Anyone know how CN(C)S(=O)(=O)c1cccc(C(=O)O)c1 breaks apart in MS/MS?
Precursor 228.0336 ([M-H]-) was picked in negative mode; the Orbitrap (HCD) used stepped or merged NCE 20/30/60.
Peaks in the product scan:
质荷比 & 相对强度 \\
108.0120 & 1.000 \\
141.0010 & 0.625 \\
63.9621 & 0.555 \\
64.9699 & 0.446 \\
228.0329 & 0.162 \\
184.0431 & 0.036 \\
